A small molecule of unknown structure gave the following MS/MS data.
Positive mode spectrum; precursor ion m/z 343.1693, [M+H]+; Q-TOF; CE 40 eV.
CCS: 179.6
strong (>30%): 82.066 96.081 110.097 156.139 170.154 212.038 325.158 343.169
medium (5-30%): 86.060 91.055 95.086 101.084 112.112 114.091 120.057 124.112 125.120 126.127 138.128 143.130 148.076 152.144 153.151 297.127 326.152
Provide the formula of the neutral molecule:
C16H26N2O4S
Annotation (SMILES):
CCCC1(CO)CCN(CCOc2ccc(S(N)(=O)=O)cc2)C1
